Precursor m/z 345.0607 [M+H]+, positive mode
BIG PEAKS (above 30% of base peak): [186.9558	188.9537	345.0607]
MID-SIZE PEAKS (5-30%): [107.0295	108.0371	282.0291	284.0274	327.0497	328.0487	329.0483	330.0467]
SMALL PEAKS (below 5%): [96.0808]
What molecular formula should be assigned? C14H18BrFN2O2
What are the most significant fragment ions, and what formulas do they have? 327.0497 C14H17BrFN2O+; 282.0291 C13H14BrFN+; 186.9558 C7H5BrF+; 108.0371 C7H5F+; 107.0295 C7H4F+; 96.0808 C6H10N+
What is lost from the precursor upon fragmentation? H2O (water) to 327.0497
Structure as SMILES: NC(=O)CC1(O)CCCN(Cc2ccc(F)cc2Br)C1
Which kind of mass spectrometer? Bruker timsTOF Pro 2
CE: 20/40/60 eV combined
CCS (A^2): 163.2
